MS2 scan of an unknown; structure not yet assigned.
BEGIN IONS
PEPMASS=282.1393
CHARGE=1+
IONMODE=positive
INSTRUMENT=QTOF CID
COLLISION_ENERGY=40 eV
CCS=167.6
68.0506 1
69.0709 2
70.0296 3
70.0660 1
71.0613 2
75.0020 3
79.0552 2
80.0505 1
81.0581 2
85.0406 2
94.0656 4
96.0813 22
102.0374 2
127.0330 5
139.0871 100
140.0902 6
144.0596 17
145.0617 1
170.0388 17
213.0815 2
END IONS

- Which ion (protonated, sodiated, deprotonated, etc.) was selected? [M+H]+
- Theoretical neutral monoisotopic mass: 281.1310
- Give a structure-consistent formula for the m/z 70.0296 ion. C3H4NO+
- Formula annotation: C12H19N5OS
- Which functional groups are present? tertiary amine, urea
- Propose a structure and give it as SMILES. CC(C)c1nnc(NC(=O)NCCN2CC=CC2)s1
